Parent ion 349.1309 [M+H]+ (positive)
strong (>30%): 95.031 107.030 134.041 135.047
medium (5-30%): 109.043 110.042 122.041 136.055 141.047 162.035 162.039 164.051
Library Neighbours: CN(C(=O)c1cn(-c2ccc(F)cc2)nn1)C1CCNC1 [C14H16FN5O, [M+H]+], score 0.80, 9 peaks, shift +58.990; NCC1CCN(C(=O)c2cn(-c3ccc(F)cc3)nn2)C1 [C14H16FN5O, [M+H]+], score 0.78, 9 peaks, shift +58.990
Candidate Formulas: C8H19ClF2N8O3 (-0.1 ppm), C16H17FN4O4 (+0.7 ppm), C12H21F4N2O3P (+3.0 ppm), C10H22ClFN4O6 (+7.0 ppm), C9H22FN4O7P (+7.5 ppm); 88 CHNOPSFCl formulas within 10 ppm
Formula: C16H17FN4O4
Fragments: 109.043 C7H6F+, 95.031 C6H4F+
Groups: carboxylic acid; amide; benzene ring; aryl fluoride
Smiles: C(=O)(O)CN(C(=O)c1cn(-c2ccc(F)cc2)nn1)C1CCOCC1
Instrument: Bruker timsTOF Pro 2
Collision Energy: 60 eV
Ccs: 260.4
